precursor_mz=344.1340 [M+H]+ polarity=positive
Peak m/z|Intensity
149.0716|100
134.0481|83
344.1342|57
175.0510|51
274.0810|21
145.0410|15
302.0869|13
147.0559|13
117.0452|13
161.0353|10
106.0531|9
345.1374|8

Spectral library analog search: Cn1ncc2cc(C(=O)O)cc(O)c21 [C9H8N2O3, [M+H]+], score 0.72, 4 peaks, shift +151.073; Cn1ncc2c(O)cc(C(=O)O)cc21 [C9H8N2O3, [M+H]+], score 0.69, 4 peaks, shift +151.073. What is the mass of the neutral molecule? 343.1256. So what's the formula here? C14H16F3N5O2. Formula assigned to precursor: C14H17F3N5O2+. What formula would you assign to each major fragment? 302.0869 C11H11F3N5O2+. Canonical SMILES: COc1ccc(C(=O)N(CC(F)(F)F)C(C)C)cc1-n1cnnn1. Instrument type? Bruker timsTOF Pro 2. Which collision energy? 20/40/60 eV combined.
